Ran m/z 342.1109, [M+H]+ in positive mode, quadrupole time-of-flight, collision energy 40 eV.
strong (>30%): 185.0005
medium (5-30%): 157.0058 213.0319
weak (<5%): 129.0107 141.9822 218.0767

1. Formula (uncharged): C16H20ClNO5
2. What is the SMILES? CCOc1c(Cl)cc(C(=O)N2CCCCC2C(=O)O)cc1OC
